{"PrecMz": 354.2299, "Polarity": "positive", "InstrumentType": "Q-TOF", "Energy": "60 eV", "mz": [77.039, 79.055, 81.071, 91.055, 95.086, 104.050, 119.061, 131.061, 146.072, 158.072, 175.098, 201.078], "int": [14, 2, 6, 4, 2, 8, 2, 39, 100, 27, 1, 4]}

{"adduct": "[M+H]+", "formula": "C20H27N5O", "smiles": "CC1(C)C2CCC1(C)C(NC(=O)NCc1nncn1-c1ccccc1)C2"}
